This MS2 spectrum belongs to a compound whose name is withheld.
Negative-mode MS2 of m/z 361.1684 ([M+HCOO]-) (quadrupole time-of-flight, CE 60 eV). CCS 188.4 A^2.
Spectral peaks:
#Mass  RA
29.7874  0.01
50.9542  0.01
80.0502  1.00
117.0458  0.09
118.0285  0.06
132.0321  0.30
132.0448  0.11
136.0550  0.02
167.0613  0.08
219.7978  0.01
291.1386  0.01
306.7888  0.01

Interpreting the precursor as [M+HCOO]- gives M = 361.1684 - 44.9982, i.e. 316.1702 Da.
Elemental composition C17H21FN4O (+0.8 ppm, RDBE 9), picked from 27 formulas within 10 ppm.
Consistent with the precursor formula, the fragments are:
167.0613 C11H7N2-, loss of C7H15FN2O3
132.0321 C7H4N2O-, loss of C11H18FN2O2
118.0285 C7H4NO-, loss of C11H18FN3O2
117.0458 C7H5N2-, loss of C11H17FN2O3
80.0502 C5H6N-, loss of C13H16FN3O3
Substructures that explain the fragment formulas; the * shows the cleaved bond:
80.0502 *C1(C#N)CCC1
The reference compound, N#CC1(CNC(=O)NC2CCN(c3ccccc3F)C2)CCC1, has the formula C17H21FN4O.
